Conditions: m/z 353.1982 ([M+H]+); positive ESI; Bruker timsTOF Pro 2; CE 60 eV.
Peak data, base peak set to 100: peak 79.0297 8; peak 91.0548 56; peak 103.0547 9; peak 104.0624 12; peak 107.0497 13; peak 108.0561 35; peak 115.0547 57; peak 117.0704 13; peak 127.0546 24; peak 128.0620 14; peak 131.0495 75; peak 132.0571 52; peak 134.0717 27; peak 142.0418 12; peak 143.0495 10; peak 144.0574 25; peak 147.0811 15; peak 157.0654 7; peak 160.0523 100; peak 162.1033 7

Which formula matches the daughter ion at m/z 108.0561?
C5H6N3+
Neutral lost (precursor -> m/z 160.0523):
C12H19NO
List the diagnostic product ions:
91.0548 = benzyl/tropylium
Q: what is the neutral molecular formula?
C20H24N4O2
What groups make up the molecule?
amide, methoxy, aniline nitrogen, benzene ring, piperidine, pyrimidine
Proposed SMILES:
COc1ccccc1C1CC1C(=O)NC1CCN(c2ncccn2)CC1
